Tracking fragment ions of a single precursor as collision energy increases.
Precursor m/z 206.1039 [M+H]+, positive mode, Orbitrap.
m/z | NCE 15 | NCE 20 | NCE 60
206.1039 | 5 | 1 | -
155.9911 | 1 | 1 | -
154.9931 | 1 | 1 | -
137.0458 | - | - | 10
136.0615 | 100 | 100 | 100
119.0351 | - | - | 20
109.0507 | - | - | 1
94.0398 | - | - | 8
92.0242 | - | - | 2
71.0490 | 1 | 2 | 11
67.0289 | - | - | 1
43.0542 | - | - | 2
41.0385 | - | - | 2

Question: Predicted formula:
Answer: C9H11N5O
Question: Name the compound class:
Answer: Organoheterocyclic compounds > Imidazopyrimidines > Purines and purine derivatives
Question: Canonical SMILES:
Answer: Nc1ncnc2c1ncn2C1CCCO1
